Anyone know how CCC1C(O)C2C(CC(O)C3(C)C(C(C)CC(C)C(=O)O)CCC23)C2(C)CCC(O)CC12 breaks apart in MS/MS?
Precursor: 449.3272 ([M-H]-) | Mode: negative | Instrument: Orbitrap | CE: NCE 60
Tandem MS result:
71.0496 = 53 = C4H7O-
97.0652 = 116 = C6H9O-
123.0809 = 123 = C8H11O-
125.0963 = 79 = C8H13O-
237.2214 = 102 = C16H29O-
243.1740 = 78 = C17H23O-
275.2371 = 52 = C19H31O-
293.2468 = 205 = C19H33O2-
329.2462 = 72 = C22H33O2-
331.2624 = 240 = C22H35O2-
365.2834 = 56 = C26H37O-
383.2947 = 76 = C26H39O2-
385.3091 = 370 = C26H41O2-
431.3153 = 114 = C27H43O4-
447.3090 = 64
449.3253 = 999 = C27H45O5-
